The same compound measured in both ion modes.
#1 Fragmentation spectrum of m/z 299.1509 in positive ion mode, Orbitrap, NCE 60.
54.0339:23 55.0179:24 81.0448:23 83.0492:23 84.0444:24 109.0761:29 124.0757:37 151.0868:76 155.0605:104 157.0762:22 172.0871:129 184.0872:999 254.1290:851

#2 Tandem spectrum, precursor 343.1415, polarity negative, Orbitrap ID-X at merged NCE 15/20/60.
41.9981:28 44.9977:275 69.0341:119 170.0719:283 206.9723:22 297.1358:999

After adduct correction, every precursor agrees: 298.1436 from 299.1509 as [M+H]+, 298.1433 from 343.1415 as [M+HCOO]-.
Write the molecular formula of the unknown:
C16H18N4O2
Note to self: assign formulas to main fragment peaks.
from the [M+H]+ precursor, 254.1290 C15H16N3O+, 184.0872 C11H10N3+, 172.0871 C10H10N3+, 155.0605 C10H7N2+
Connectivity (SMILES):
NC(=O)C1(O)CCN(c2ccnc(-c3ccccc3)n2)CC1
